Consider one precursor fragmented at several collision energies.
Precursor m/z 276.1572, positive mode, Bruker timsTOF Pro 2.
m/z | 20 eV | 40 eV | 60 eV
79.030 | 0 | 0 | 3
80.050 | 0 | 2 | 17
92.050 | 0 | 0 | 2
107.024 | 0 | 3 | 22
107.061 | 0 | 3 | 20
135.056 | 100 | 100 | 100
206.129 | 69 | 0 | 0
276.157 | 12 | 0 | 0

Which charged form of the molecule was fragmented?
[M+H]+
Peak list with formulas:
206.129 C11H16N3O+; 135.056 C7H7N2O+; 107.061 C6H7N2+; 107.024 C5H3N2O+; 80.050 C5H6N+
Elemental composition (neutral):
C12H17N7O
What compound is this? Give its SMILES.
CCCC(NC(=O)c1cn2c(n1)CCC2)c1nnn[nH]1
